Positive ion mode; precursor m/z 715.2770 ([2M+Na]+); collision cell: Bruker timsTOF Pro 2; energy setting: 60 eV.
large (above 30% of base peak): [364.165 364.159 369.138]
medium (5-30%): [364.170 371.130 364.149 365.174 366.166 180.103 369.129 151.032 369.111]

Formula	C19H23ClN2O2
Smiles	O=C(NC1CCc2cc(Cl)ccc21)C1CCN(C(=O)C2CC2)CC1
